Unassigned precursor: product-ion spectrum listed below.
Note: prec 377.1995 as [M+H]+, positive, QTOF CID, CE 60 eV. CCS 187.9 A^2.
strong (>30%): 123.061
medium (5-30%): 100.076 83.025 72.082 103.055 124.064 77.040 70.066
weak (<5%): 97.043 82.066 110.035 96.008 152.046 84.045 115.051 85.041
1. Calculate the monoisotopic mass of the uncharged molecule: 376.1911
2. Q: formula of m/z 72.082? C4H10N+
3. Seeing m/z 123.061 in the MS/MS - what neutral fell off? C11H18N4O3
4. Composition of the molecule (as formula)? C19H25FN4O3
5. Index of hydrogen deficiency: 9
6. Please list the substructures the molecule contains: urea; benzene ring; morpholine; aryl fluoride
7. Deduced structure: Cc1noc(C2CN(C(=O)NC(C)Cc3ccc(F)cc3C)CC(C)O2)n1
